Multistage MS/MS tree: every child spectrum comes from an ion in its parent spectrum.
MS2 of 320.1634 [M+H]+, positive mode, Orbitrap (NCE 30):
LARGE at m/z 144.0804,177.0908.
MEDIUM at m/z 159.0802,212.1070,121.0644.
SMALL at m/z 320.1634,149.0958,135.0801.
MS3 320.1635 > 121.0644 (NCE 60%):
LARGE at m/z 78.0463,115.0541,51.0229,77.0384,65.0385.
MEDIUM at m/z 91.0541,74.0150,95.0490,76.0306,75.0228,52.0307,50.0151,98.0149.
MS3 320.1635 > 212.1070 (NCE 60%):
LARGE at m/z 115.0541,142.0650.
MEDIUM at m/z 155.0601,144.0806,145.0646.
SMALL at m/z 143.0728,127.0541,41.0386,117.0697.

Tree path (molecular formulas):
C21H22NO2+ -(C13H13NO)-> C8H9O+
C21H22NO2+ -(C7H8O)-> C14H14NO+
{"formula": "C21H21NO2", "smiles": "COc1ccc(CCCC(=O)Nc2ccc3ccccc3c2)cc1"}
